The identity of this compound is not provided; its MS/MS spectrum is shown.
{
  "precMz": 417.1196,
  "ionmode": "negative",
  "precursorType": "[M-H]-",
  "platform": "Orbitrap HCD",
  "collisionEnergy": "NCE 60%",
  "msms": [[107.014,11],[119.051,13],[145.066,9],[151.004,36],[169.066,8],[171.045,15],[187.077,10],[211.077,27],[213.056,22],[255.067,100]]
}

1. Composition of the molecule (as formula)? C21H22O9
2. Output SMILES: O=C1CC(c2ccccc2)Oc2cc(OC3OC(CO)C(O)C(O)C3O)cc(O)c21
3. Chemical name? Pinocembrin-7-O-D-glucoside
4. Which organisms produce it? Viscum articulatum, Viscum coloratum
